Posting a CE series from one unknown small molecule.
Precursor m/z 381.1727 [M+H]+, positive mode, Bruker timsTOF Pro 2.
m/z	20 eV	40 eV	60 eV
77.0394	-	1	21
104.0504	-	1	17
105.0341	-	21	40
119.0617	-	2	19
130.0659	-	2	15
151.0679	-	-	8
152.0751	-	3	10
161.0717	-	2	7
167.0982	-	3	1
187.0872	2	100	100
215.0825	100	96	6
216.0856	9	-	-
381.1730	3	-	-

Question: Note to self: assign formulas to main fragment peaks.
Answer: 215.0825 C12H11N2O2+, 152.0751 C8H9FN2+
Question: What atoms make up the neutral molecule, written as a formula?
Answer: C21H21FN4O2
Question: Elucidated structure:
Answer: CN1CCN(C(=O)CCCc2nnc(-c3ccccc3)o2)c2cc(F)ccc21
